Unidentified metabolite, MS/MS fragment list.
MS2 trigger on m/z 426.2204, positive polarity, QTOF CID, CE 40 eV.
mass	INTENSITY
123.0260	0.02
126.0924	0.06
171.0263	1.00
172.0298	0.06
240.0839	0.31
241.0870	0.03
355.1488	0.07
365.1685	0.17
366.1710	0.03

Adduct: [M+H]+
Formula: C21H29F2N3O4
Groups: amide; alcohol; tertiary amine; benzene ring; piperazine; pyrrolidine
Smiles: CC1(C)CN(C(=O)C2CCCN2C(=O)c2ccccc2OC(F)F)CCN1CCO
Name: 2-(4-{1-[2-(difluoromethoxy)benzoyl]pyrrolidine-2-carbonyl}-2,2-dimethylpiperazin-1-yl)ethan-1-ol
